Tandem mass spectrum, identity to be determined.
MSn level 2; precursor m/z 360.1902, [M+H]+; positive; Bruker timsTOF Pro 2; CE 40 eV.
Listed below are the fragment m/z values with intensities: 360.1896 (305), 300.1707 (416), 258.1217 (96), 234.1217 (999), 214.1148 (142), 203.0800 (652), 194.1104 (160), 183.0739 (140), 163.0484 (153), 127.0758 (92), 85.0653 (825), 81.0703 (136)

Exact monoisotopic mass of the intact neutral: 359.1821. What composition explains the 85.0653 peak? C5H9O+. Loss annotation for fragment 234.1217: C7H10O2. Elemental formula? C17H24F3N3O2. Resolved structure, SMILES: FC(F)(F)c1cn2c(n1)CCC(CN(C)C(=O)CC1CCCCO1)C2.
